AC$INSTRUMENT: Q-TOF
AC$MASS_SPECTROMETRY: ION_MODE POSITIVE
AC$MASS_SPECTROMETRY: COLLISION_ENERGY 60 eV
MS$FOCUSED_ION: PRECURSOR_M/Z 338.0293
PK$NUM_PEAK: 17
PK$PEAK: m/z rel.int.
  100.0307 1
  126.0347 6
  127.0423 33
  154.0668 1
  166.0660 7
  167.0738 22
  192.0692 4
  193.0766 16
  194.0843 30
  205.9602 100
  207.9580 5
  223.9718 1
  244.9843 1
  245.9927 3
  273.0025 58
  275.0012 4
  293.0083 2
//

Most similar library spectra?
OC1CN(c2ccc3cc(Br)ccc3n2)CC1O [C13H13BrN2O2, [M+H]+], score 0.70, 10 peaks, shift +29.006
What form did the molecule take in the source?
[M+H]+
Neutral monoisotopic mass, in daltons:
337.0226
Formula:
C14H13BrFN3O
Write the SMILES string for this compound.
NC(=O)C1CC(F)CN1c1ccc2cccc(Br)c2n1
